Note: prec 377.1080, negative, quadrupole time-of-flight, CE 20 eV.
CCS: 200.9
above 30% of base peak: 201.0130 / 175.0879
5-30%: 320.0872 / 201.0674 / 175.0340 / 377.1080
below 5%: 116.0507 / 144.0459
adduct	[M-H]-
neutral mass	378.1150
precursor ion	C20H17N4O2S-
fragments	320.0872 C18H14N3OS-, 201.0674 C11H9N2O2-, 201.0130 C10H5N2OS-, 175.0879 C10H11N2O-, 175.0340 C9H7N2S-, 116.0507 C8H6N-
formula	C20H18N4O2S
rdbe	14
groups	amide, benzene ring, pyridine, thiazole
smiles	CNC(=O)C1Cc2ccccc2N1C(=O)Cc1csc(-c2cccnc2)n1
